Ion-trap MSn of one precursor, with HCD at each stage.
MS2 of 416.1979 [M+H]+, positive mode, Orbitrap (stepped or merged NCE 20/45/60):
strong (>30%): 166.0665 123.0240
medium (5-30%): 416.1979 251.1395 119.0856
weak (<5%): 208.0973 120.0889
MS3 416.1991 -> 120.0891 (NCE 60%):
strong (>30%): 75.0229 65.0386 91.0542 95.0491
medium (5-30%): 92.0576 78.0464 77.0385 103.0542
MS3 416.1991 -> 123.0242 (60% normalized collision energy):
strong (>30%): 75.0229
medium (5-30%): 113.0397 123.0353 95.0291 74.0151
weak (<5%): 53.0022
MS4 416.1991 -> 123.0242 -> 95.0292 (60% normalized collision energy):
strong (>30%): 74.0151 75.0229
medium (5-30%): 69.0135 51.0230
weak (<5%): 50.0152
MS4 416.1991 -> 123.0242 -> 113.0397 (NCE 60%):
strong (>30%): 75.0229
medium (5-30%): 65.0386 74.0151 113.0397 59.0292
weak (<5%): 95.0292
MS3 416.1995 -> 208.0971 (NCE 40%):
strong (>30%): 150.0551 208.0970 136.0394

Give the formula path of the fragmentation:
C22H27FN3O4+ -(C15H23N3O3)-> C7H4FO+ -(CO)-> C6H4F+
C22H27FN3O4+ -(C11H13FN2O)-> C11H14NO3+
Question: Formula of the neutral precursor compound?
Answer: C22H26FN3O4
Question: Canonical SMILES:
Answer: O=C(NCCN1CCN(c2cccc3c2OCC(CO)O3)CC1)c1ccc(F)cc1
Question: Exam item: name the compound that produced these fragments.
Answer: Flesinoxan
